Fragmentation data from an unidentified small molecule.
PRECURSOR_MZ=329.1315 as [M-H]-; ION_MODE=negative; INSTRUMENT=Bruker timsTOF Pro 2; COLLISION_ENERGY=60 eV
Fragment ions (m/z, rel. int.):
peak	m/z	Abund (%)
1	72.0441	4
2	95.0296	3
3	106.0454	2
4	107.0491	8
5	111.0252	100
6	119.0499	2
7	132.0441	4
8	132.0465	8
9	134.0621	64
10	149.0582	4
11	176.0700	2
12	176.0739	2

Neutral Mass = 330.1380
Precursor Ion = C18H18FN2O3-
Fragments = 132.0441 C8H6NO-, 111.0252 C6H4FO-, 107.0491 C7H7O-
Formula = C18H19FN2O3
Rdbe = 10
Groups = amide; benzene ring; aryl fluoride
Smiles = C(C(=O)NC)C(=O)NCc1ccc(Oc2ccc(F)cc2)c(C)c1
